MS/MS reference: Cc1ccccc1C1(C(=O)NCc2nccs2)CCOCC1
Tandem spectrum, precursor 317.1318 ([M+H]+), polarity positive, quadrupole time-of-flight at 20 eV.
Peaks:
105.0703 ... 4
115.0327 ... 2
131.0858 ... 19
145.1015 ... 6
147.0810 ... 2
157.1014 ... 10
175.1122 ... 100
317.1320 ... 32
Ion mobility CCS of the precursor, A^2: 174.2
